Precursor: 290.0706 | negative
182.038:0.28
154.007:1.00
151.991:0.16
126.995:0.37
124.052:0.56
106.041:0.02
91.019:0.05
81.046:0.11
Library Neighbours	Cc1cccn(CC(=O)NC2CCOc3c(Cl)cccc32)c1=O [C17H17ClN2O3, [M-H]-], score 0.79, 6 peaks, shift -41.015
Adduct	[M-H]-
Formula	C14H14ClN3O2
Fragments	182.038 C9H9ClNO-, 154.007 C7H5ClNO-, 151.991 C7H3ClNO-, 126.995 C6H4ClO-, 124.052 C5H6N3O-, 91.019 C6H3O-, 81.046 C4H5N2-
Smiles	Cc1[nH]cnc1C(=O)NC1CCOc2c(Cl)cccc21
Name	N-(8-chloro-3,4-dihydro-2H-1-benzopyran-4-yl)-5-methyl-1H-imidazole-4-carboxamide
Instrument	Bruker timsTOF Pro 2
Collision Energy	40 eV
Ccs	171.5
